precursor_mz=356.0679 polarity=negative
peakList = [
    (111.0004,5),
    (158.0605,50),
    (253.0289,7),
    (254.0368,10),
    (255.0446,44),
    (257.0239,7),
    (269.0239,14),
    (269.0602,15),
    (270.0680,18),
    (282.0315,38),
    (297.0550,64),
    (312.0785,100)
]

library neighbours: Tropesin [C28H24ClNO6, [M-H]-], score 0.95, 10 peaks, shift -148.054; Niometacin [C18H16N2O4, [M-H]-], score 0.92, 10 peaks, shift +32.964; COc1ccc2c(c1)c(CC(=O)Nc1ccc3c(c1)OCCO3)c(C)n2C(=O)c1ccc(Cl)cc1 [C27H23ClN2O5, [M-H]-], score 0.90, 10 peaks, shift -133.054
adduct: [M-H]-
formula: C19H16ClNO4
precursor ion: C19H15ClNO4-
class: Benzoylindoles
smiles: COc1ccc2c(c1)c(CC(=O)O)c(C)n2C(=O)c1ccc(Cl)cc1
name: indomethacin
instrument: Orbitrap ID-X, MSn scans merged into one pseudo-MS2
collision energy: NCE 15/20/40/60 merged
